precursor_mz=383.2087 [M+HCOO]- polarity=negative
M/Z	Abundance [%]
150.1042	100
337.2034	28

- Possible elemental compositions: C20H26N4O (-0.5 ppm), C15H26F4N4 (+3.4 ppm), C17H27FN4O2 (-3.9 ppm), C10H27FN10S (-5.9 ppm); 23 CHNOPSFCl formulas within 10 ppm
- Which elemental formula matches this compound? C20H26N4O
- Structure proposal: O=C(NC(c1ccccc1)C1CCC1)N1CCC(c2c[nH]cn2)CC1
- Instrument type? Bruker timsTOF Pro 2
- Energy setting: 20 eV
- Collision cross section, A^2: 268.9
